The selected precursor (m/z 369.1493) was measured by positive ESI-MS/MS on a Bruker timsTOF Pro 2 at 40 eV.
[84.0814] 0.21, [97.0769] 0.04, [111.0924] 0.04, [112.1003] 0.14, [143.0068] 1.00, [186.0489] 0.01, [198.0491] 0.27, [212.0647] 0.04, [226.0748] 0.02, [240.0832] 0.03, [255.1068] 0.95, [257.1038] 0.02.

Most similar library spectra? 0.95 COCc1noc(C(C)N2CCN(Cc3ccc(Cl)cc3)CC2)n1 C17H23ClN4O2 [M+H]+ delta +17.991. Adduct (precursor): [M+H]+. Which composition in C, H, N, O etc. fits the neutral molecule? C17H22ClFN4O2. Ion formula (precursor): C17H23ClFN4O2+. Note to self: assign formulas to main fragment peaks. 255.1068 C13H17ClFN2+; 212.0647 C11H12ClFN+; 198.0491 C10H10ClFN+; 143.0068 C7H5ClF+; 112.1003 C6H12N2+; 111.0924 C6H11N2+; 97.0769 C5H9N2+; 84.0814 C5H10N+. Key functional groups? methoxy, tertiary amine, benzene ring, piperazine, aryl fluoride, aryl chloride. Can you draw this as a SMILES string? COCc1noc(C(C)N2CCN(Cc3ccc(F)cc3Cl)CC2)n1.
